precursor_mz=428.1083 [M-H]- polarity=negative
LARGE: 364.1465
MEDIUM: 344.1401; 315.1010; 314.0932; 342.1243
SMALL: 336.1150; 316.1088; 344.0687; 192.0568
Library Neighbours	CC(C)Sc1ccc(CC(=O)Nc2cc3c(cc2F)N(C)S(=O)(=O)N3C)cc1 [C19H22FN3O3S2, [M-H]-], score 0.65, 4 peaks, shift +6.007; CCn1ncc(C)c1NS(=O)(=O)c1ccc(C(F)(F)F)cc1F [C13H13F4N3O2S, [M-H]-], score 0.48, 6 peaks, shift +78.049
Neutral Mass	429.1159
Formula	C21H20FN3O4S
Fragments	364.1465 C21H19FN3O2-; 344.1401 C21H18N3O2-; 342.1243 C21H16N3O2-; 336.1150 C19H15FN3O2-; 314.0932 C19H12N3O2-
Smiles	CCOc1ccc2ccccc2c1C(=O)Nc1cc2c(cc1F)N(C)S(=O)(=O)N2C
Instrument	Orbitrap ID-X
Collision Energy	NCE 20%
